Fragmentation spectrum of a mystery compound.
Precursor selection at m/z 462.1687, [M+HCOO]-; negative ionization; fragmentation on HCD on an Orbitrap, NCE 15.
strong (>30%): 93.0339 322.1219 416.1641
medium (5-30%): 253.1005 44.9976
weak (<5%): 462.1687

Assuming [M+HCOO]-, what neutral mass results? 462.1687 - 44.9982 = 417.1705 Da.
Formula: C21H27N3O4S, -4.1 ppm, RDBE 10 (one of 64 candidates at 5 ppm).
Which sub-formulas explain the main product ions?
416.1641 C21H26N3O4S-, loss of formic acid from the adduct (CH2O2)
322.1219 C15H20N3O3S-, loss of C7H8O3
253.1005 C12H17N2O2S-, loss of C10H11NO4
93.0339 C6H5O-, loss of C16H23N3O5S
Spectrum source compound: c12ccc(NC(=O)NCCOc3ccccc3)cc1CN(S(=O)(=O)CCC)CC2, C21H27N3O4S.
